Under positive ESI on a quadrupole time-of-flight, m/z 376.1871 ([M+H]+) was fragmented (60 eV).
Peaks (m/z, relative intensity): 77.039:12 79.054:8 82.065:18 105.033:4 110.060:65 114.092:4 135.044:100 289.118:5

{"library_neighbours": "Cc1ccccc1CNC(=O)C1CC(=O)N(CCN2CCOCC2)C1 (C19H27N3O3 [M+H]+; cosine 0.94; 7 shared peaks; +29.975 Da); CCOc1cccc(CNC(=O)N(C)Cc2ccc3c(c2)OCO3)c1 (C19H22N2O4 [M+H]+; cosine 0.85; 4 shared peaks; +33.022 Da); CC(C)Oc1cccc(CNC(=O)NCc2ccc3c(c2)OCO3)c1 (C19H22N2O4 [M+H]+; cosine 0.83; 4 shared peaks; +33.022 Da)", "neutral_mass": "375.1794", "formula": "C19H25N3O5", "diagnostic_ions": "77.039 = phenyl", "smiles": "O=C(NCc1cccc2c1OCO2)C1CC(=O)N(CCN2CCOCC2)C1"}
